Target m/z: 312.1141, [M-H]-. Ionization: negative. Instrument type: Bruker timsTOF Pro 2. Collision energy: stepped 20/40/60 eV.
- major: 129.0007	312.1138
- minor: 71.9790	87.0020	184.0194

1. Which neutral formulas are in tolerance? C12H19N5O3S (+1.6 ppm), C19H20ClNO (-6.3 ppm), C14H17F2N3O3 (-7.7 ppm); 38 CHNOPSFCl formulas within 10 ppm
2. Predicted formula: C12H19N5O3S
3. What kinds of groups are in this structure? amide, thioether, piperazine
4. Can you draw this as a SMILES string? CC(=O)N1CCN(C(=O)C(C)Sc2n[nH]c(=O)n2C)CC1
